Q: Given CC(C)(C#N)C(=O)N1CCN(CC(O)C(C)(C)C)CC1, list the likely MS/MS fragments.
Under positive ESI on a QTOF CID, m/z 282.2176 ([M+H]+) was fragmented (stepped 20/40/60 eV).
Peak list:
282.219:1000 194.130:470 165.103:232 208.145:129 139.087:103 264.208:79 98.084:34
CCS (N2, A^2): 175.2
